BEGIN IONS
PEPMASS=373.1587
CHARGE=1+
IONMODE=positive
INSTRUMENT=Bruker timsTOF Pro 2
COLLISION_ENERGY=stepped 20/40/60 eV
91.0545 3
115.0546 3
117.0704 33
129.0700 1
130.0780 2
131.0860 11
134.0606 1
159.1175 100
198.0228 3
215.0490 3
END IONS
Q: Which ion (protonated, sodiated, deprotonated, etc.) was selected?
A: [M+H]+
Q: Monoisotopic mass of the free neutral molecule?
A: 372.1508
Q: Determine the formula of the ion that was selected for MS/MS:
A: C20H25N2O3S+
Q: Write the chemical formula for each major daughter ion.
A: 159.1175 C12H15+, 131.0860 C10H11+, 117.0704 C9H9+
Q: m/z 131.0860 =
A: C10H11+
Q: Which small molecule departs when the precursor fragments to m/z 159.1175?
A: C8H10N2O3S
Q: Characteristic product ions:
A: 91.0545 = benzyl/tropylium
Q: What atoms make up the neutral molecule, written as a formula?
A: C20H24N2O3S
Q: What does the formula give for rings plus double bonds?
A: 10
Q: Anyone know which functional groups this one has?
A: amide, sulfonamide, benzene ring
Q: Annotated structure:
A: Cc1ccc(S(N)(=O)=O)cc1C(=O)NC(C)c1ccc2c(c1)CCCC2
